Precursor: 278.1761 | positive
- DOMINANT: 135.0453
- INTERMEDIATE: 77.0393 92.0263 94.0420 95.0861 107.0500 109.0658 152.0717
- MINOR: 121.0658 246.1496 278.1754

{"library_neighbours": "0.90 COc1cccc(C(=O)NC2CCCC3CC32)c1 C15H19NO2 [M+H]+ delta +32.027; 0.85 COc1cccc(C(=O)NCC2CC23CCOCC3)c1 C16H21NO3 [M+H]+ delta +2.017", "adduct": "[M+H]+", "neutral_mass": "277.1678", "formula": "C16H23NO3", "fragments": "152.0717 C8H10NO2+, 135.0453 C8H7O2+, 109.0658 C7H9O+, 107.0500 C7H7O+, 95.0861 C7H11+, 94.0420 C6H6O+, 92.0263 C6H4O+, 77.0393 C6H5+", "diagnostic_ions": "135.0453 = methylenedioxybenzyl or methoxybenzoyl; 77.0393 = phenyl", "smiles": "c1(OC)cccc(C(=O)NCCC2(COC)CCC2)c1", "instrument": "Bruker timsTOF Pro 2", "collision_energy": "stepped 20/40/60 eV", "ccs": "166.9"}
